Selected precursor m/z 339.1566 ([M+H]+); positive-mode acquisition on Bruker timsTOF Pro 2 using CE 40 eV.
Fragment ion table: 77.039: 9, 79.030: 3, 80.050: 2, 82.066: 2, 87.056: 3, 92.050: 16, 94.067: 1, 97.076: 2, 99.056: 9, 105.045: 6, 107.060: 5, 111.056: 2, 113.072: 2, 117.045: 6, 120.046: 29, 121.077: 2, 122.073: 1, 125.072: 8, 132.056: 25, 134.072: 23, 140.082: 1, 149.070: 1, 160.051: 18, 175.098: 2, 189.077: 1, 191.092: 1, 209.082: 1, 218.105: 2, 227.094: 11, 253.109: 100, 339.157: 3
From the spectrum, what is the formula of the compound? C17H18N6O2. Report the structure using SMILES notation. O=C(Nc1ccccc1)c1ccc(N2CC(N3CCNC3=O)C2)nn1.
